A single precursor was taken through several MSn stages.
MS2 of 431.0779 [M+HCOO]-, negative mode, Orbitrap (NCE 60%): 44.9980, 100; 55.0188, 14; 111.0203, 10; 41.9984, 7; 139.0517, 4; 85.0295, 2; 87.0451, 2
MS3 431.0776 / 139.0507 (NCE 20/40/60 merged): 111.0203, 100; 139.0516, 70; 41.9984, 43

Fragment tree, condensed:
C18H21Cl2N2O6-, minus C12H14Cl2O4 gives C6H7N2O2-
What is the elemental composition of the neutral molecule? C17H20Cl2N2O4. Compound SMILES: COC(=O)C(C)CNC(=O)C1CCCN1C(=O)c1cc(Cl)cc(Cl)c1.
